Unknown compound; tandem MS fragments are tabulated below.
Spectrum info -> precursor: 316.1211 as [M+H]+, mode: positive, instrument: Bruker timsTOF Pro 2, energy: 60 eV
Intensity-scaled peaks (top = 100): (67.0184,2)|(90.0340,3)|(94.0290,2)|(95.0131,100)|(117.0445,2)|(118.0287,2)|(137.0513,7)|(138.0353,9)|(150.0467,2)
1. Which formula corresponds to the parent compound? C15H14FN5O2
2. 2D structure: c1(F)cc(NC(=O)c2ccoc2)ccc1-c1nnnn1C(C)C
